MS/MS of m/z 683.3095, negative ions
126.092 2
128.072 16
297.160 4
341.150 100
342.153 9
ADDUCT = [2M-H]-
FORMULA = C19H22N2O4
FRAGMENTS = 341.150 C19H21N2O4-, 297.160 C18H21N2O2-, 128.072 C6H10NO2-
SMILES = O=C(O)C1CCCN(C(=O)CCCc2ncc(-c3ccccc3)o2)C1
INSTRUMENT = Bruker timsTOF Pro 2
COLLISION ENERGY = 40 eV
CCS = 253.4
